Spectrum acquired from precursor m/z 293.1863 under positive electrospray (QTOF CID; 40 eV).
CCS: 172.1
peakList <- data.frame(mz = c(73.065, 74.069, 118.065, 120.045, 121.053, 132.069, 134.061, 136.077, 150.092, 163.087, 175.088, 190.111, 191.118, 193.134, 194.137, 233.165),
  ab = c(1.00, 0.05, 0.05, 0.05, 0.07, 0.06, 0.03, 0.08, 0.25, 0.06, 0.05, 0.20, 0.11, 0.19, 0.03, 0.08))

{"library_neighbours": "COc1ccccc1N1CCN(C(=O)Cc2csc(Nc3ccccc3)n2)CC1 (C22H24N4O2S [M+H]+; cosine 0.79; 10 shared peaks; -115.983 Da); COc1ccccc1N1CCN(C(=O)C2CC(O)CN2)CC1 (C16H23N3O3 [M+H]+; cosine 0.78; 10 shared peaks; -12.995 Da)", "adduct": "[M+H]+", "candidate_formulas": "C16H24N2O3 (+1.1 ppm), C9H24N8OS (-1.2 ppm), C14H23F3N2O (+9.5 ppm); 13 CHNOPSFCl formulas within 10 ppm", "formula": "C16H24N2O3", "rdbe": "6", "smiles": "COc1ccccc1N1CCN(C(=O)C(C)(C)OC)CC1"}
